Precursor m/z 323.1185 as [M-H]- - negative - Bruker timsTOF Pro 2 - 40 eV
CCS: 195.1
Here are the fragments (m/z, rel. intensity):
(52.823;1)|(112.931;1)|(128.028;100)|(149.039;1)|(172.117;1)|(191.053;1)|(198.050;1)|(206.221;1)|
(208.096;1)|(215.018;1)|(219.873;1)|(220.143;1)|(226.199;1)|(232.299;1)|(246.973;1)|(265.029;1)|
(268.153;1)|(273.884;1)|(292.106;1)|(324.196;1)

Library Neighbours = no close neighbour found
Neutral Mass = 324.1256
Formula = C14H20N4O3S
Fragments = 128.028 C4H6N3S-
Smiles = CCc1ccc(C(COC)NC(=O)Nc2nnc(CC)s2)o1
Name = 1-(5-ethyl-1,3,4-thiadiazol-2-yl)-3-[1-(5-ethylfuran-2-yl)-2-methoxyethyl]urea
